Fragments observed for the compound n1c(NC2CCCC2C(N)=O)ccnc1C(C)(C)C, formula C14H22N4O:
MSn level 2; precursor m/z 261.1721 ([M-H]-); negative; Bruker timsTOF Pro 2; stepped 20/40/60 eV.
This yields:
150.103	100	C8H12N3-
190.135	7	C11H16N3-
202.135	4	C12H16N3-
243.162	11	C14H19N4-
261.172	82	C14H21N4O-
CCS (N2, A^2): 167.2
